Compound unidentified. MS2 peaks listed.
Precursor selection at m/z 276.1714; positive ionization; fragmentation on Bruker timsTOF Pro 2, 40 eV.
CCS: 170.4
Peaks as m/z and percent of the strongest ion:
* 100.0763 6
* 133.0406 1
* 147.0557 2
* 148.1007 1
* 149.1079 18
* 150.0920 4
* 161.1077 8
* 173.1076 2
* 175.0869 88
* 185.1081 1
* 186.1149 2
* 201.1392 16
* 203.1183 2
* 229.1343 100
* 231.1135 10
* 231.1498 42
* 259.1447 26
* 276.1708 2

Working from [M+H]+: M = 276.1714 - 1.0073 = 275.1641 Da.
Only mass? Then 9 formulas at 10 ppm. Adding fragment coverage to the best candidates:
C12H22FN3O3 -1.4 ppm, 2%
C15H21N3O2 +2.7 ppm, 99%
C13H26NO3P -3.3 ppm, 2%
C10H22ClN7 +5.8 ppm, 10%
C8H18FN9O +8.3 ppm, 44%
The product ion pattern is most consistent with C15H21N3O2 (mass error +2.7 ppm, RDBE 7).
Going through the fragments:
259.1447 C15H19N2O2+, loss of ammonia (H3N)
231.1498 C14H19N2O+, loss of formamide (or NH3 + CO) (CH3NO)
231.1135 C13H15N2O2+, loss of C2H7N
229.1343 C14H17N2O+, loss of CH5NO
201.1392 C13H17N2+, loss of C2H5NO2
175.0869 C10H11N2O+, loss of C5H11NO
149.1079 C9H13N2+, loss of C6H9NO2
Structural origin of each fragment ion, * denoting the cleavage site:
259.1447 *C1(C(=O)Nc2cnc3c(c2)CCCC3)CCOCC1
175.0869 *C(=O)Nc1cnc2c(c1)CCCC2
149.1079 *Nc1cnc2c(c1)CCCC2
Result: 4-amino-N-(5,6,7,8-tetrahydroquinolin-3-yl)oxane-4-carboxamide | C15H21N3O2 | NC1(C(=O)Nc2cnc3c(c2)CCCC3)CCOCC1
